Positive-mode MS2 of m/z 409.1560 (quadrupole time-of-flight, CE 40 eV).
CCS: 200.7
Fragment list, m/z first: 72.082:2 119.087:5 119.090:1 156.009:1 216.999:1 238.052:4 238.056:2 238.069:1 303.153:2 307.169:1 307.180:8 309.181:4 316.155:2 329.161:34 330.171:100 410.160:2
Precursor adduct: [M+Na]+. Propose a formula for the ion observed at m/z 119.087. C9H11+. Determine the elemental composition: C21H26N2O3S. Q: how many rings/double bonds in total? 10. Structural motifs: amide; aniline nitrogen; sulfonamide; benzene ring. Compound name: N-butyl-1-methanesulfonyl-N-phenyl-1,2,3,4-tetrahydroquinoline-6-carboxamide. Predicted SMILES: CCCCN(C(=O)c1ccc2c(c1)CCCN2S(C)(=O)=O)c1ccccc1.
